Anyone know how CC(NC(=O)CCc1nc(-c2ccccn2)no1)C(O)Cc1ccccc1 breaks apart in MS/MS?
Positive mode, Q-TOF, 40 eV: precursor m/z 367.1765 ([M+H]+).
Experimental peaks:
strong (>30%): 120.056 [C6H6N3+] 131.086 [C10H11+] 174.067 [C9H8N3O+]
medium (5-30%): 78.034 [C5H4N+] 91.055 [C7H7+] 121.040 148.113 [C10H14N+] 201.078 [C10H9N4O+] 202.062 [C10H8N3O2+]
weak (<5%): 116.062 [C9H8+] 129.071 [C10H9+] 156.056 [C9H6N3+]
CCS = 177.6
